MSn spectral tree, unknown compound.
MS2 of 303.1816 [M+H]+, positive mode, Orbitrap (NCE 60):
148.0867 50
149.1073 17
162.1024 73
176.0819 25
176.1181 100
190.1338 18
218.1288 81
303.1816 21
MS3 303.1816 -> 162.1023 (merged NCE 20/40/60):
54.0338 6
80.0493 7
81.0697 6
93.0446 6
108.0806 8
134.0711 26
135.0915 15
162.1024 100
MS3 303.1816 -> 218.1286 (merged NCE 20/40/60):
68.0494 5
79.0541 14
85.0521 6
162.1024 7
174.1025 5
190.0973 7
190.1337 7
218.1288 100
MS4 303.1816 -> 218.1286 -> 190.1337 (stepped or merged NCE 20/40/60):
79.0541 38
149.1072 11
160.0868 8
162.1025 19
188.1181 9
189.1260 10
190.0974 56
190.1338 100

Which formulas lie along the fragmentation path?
C16H23N4O2+ -(C7H11NO2)-> C9H12N3+
C16H23N4O2+ -(C4H7NO)-> C12H16N3O+ -(CO)-> C11H16N3+
Q: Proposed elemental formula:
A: C16H22N4O2
Q: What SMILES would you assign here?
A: O=C(NC1CC1)C1CN(c2ncnc3c2CCCC3)CCO1
